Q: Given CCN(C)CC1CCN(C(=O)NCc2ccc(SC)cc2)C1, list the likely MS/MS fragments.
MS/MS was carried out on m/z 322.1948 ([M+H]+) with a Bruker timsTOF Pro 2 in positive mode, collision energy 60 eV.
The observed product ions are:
137.042	999
122.019	903
121.011	213
72.081	94
78.047	69
91.054	27
84.081	20
104.062	20
